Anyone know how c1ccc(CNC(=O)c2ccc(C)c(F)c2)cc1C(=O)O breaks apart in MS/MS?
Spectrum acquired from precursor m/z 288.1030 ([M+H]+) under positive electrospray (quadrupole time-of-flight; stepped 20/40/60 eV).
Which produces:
> 30 % | 135.045	137.041	270.093
5–30 % | 77.039	79.054	89.039	107.050	109.046
≤ 5 % | 83.029	91.054	288.104
